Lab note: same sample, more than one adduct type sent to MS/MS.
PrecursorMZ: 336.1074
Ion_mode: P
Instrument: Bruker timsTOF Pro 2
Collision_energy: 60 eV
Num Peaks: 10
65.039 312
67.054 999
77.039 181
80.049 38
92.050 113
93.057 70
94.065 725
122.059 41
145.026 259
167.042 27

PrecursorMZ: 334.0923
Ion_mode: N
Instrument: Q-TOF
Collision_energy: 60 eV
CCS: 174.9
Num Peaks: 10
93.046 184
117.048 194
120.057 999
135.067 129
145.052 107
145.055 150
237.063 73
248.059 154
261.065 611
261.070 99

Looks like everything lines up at 335.1001 from 336.1074 as [M+H]+, 335.0996 from 334.0923 as [M-H]- neutral.
Formula	C15H12F3N5O
Fragments	from the [M+H]+ precursor, 145.026 C7H4F3+, 77.039 C6H5+
Smiles	FC(F)(F)c1cccc(-c2noc(C3CCCc4[nH]nnc43)n2)c1
